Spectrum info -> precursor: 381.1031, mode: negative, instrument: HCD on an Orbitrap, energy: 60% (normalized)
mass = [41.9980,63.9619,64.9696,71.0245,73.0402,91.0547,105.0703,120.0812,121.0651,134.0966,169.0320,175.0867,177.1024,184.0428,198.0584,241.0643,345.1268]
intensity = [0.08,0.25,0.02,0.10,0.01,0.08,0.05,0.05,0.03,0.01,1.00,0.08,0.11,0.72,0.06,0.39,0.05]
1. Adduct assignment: [M+Cl]-
2. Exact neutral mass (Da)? 346.1351
3. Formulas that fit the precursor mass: C15H26ClF3OS (-2.3 ppm), C18H22N2O3S (-4.1 ppm), C13H20ClFN6O2 (+4.8 ppm); 39 CHNOPSFCl formulas within 5 ppm
4. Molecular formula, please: C18H22N2O3S
5. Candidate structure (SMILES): Cc1ccc(C)c(S(=O)(=O)NCC(=O)NCCc2ccccc2)c1
